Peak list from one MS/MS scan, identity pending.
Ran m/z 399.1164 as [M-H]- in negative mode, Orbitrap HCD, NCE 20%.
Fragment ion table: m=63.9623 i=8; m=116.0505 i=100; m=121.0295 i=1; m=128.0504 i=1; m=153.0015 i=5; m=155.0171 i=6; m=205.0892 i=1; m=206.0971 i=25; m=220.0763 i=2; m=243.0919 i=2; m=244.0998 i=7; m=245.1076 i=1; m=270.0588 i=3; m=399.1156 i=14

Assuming [M-H]-, subtracting the adduct gives 399.1164 + 1.0073 = 400.1237 Da for the neutral.
5 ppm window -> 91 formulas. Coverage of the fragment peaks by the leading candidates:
C14H18F2N8O2S -1.2 ppm, 100%
C10H25N8O3PS2 +2.0 ppm, 99%
C13H22F2N4O6S +2.2 ppm, 99%
C24H20N2O2S -2.2 ppm, 100%
C15H22FN6O2PS -2.5 ppm, 100%
Parsimony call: C24H20N2O2S (-2.2 ppm, RDBE 16) beats C14H18F2N8O2S, which covers the fragments equally but needs more heteroatom kinds.
Formulas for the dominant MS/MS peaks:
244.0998 C17H12N2-, loss of C7H7O2S
206.0971 C15H12N-, loss of C9H7NO2S
155.0171 C7H7O2S-, loss of C17H12N2
153.0015 C7H5O2S-, loss of C17H14N2
116.0505 C8H6N-, loss of C16H13NO2S
63.9623 O2S-, loss of C24H19N2
Spectrum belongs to IBR2 (C24H20N2O2S); structure given as c1[nH]c2ccccc2c1C1c2ccccc2C=CN1S(=O)(=O)Cc1ccccc1.
